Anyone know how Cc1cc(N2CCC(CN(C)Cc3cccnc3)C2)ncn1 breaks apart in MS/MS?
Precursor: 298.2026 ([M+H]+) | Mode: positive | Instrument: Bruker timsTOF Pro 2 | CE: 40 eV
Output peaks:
medium, 5–30 %: 135.0925, 174.1032, 298.2035
large, > 30 %: 122.0721, 92.0507, 162.1035, 94.0662, 176.1189
Ion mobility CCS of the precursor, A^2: 164.6
